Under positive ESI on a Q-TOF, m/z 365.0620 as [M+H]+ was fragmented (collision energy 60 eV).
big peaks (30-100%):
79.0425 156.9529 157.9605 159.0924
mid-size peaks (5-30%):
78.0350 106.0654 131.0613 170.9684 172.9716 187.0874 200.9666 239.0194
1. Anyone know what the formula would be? C15H17BrN4O2
2. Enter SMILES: CCc1nc(C2(NC(=O)c3ccncc3Br)CCCC2)no1
